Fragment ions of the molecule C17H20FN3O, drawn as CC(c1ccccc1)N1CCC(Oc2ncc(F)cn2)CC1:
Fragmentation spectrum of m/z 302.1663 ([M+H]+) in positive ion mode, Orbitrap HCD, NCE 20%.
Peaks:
(82.0650, 4) <C5H8N+>
(84.0806, 100) <C5H10N+>
(105.0697, 71) <C8H9+>
(115.0301, 25) <C4H4FN2O+>
(188.1433, 36) <C13H18N+>
(198.1036, 14) <C9H13FN3O+>
(219.0928, 7)
(302.1662, 29) <C17H21FN3O+>
